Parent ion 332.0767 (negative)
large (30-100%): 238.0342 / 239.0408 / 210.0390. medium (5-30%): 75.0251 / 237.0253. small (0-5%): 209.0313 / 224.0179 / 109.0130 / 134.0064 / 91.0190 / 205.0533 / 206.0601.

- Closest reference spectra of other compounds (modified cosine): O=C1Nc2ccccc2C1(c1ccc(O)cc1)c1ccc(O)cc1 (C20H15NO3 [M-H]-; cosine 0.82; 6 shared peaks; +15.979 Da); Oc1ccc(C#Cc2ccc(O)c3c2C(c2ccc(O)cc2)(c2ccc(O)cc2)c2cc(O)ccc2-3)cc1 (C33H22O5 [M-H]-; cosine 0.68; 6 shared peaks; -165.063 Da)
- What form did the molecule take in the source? [M-H]-
- Chemical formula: C17H16FNO3S
- What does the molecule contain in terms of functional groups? carboxylic acid; amide; benzene ring; thiophene; aryl fluoride
- Output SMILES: c1(C(=O)N2CCc3sccc3C2CC)ccc(C(=O)O)cc1F
- Instrument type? Bruker timsTOF Pro 2
- Collision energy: 60 eV
- Collision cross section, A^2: 184.6
